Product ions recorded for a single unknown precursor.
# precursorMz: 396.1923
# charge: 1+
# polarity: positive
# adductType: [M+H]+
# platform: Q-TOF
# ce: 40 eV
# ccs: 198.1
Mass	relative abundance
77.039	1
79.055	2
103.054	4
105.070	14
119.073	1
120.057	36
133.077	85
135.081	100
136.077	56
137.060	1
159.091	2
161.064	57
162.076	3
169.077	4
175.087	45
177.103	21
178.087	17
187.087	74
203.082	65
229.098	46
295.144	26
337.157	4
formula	C22H25N3O4
groups	amide; methoxy; benzene ring
smiles	COc1ccc(C(CC(=O)Nc2ccc3c(c2)CCN3C(C)=O)NC(C)=O)cc1
